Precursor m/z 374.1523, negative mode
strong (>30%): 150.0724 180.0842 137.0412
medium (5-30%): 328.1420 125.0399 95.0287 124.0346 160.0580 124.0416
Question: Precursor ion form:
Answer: [M+HCOO]-
Question: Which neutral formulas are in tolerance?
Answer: C18H20FN3O2 (+0.4 ppm), C19H24NO2P (-1.1 ppm), C12H26Cl2FN5 (-2.5 ppm), C21H19N3O (+3.9 ppm), C14H16FN9 (+8.6 ppm); 40 CHNOPSFCl formulas within 10 ppm
Question: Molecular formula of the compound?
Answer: C18H20FN3O2
Question: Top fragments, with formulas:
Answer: 180.0842 C10H11FNO-; 160.0580 C10H7FN-; 150.0724 C9H9FN-; 137.0412 C8H6FO-; 95.0287 C6H4F-
Question: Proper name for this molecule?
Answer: 2-(3-fluorophenyl)-N-[(6-methylpyridin-3-yl)methyl]morpholine-4-carboxamide
Question: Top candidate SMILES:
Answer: Cc1ccc(CNC(=O)N2CCOC(c3cccc(F)c3)C2)cn1
Question: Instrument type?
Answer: Bruker timsTOF Pro 2
Question: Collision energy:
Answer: 40 eV
Question: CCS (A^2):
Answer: 192.1
